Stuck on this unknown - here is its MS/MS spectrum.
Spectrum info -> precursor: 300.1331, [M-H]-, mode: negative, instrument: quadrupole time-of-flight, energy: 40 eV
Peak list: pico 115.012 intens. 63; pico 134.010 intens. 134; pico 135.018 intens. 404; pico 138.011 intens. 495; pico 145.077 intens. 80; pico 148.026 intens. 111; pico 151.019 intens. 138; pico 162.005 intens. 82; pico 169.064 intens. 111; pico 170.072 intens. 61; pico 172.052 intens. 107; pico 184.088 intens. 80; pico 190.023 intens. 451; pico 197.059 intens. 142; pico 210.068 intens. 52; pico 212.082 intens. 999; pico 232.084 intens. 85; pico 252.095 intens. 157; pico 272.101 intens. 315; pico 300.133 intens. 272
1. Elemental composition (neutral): C14H18F3N3O
2. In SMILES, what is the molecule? CC(C)C1N(C(=O)c2nc[nH]c2C(F)(F)F)CC12CCC2
